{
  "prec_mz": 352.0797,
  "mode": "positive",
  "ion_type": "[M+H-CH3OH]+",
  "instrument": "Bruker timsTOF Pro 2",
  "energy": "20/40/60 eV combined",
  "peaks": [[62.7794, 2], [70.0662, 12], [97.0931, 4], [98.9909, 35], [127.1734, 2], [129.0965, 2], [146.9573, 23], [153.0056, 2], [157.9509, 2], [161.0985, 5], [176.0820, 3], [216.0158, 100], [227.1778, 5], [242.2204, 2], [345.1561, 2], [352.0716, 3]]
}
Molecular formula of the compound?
C16H21N3O4S2
In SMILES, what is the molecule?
COC1(c2noc(C3CCCN3S(=O)(=O)c3cccs3)n2)CCCC1
